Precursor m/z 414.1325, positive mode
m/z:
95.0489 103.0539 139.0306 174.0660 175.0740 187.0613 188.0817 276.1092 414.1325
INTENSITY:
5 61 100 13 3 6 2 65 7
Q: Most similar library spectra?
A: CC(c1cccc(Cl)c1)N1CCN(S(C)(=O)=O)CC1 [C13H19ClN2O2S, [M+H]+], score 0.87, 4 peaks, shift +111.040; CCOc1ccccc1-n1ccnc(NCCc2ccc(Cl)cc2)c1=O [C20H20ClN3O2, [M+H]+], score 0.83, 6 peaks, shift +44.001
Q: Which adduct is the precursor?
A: [M+H]+
Q: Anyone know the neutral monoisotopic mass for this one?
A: 413.1255
Q: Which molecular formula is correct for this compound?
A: C20H20ClN5O3
Q: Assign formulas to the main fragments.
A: 276.1092 C12H14N5O3+, 187.0613 C9H7N4O+, 174.0660 C9H8N3O+, 139.0306 C8H8Cl+, 103.0539 C8H7+
Q: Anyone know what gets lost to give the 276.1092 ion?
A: C8H7Cl
Q: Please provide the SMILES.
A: CC(c1ccccc1Cl)N1CCN(c2cc3nc[nH]c(=O)c3cc2[N+](=O)[O-])CC1
Q: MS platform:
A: Orbitrap ID-X
Q: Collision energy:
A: stepped or merged NCE 20/30/60
